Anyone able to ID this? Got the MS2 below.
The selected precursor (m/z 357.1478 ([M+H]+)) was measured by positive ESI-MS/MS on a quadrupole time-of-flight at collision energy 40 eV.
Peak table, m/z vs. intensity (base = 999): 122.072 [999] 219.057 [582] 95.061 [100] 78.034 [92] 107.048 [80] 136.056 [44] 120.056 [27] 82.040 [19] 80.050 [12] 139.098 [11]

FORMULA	C17H17FN6O2
SMILES	Cc1cc(F)ccc1-n1cc(O)c(C(=O)NC2(c3nnc[nH]3)CCC2)n1
